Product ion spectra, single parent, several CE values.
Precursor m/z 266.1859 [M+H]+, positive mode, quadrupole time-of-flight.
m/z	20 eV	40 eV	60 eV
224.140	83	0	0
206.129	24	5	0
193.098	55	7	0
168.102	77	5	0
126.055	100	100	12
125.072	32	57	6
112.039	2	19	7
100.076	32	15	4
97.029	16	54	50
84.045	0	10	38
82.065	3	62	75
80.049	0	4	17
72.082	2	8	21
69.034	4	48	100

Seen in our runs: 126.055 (C6H8NO2+) tops the low-energy scan, 69.034 (C4H5O+) tops the high-energy scan.
FRAGMENTS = 224.140 C11H18N3O2+; 206.129 C11H16N3O+; 193.098 C10H13N2O2+; 168.102 C9H14NO2+; 126.055 C6H8NO2+; 125.072 C6H9N2O+; 112.039 C5H6NO2+; 100.076 C5H10NO+
FORMULA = C14H23N3O2
SMILES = N#CCC(CC)NC(=O)C1(C(=O)N(C)C(C)C)CC1
